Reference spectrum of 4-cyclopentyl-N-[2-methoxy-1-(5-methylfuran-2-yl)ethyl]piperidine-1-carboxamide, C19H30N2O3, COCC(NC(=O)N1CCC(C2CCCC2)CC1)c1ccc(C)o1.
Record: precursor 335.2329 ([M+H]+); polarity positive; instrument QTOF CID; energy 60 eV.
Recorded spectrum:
[67.0548,31] (C5H7+)
[77.0391,61] (C6H5+)
[79.0547,82] (C6H7+)
[81.0704,100] (C6H9+)
[85.0288,14] (C4H5O2+)
[91.0545,12] (C7H7+)
[93.0705,13] (C7H9+)
[95.0496,19] (C6H7O+)
[95.0859,93] (C7H11+)
[97.0649,17] (C6H9O+)
[109.0651,57] (C7H9O+)
[109.1017,23] (C8H13+)
[111.0809,25] (C7H11O+)
[112.0774,11] (C6H10NO+)
[154.1590,19] (C10H20N+)
[180.1387,16] (C11H18NO+)
